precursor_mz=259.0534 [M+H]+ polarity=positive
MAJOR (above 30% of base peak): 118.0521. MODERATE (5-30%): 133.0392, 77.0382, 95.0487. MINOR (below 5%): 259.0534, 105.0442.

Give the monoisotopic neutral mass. 258.0463. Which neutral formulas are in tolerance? C13H10N2O2S (-0.7 ppm), C11H4F2N6 (-1.7 ppm), C5H12ClFN6OS (-1.8 ppm), C7H13Cl2FN4O (+4.2 ppm), C8H10F4N2OS (+4.4 ppm); 17 CHNOPSFCl formulas within 5 ppm. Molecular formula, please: C13H10N2O2S. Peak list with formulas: 118.0521 C7H6N2+; 77.0382 C6H5+. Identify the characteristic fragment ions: 77.0382 = phenyl. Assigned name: 1-(Phenylsulfonyl)-4-azaindole. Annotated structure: O=S(=O)(c1ccccc1)n1ccc2ncccc21. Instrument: Orbitrap ID-X. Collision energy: 45% (normalized).
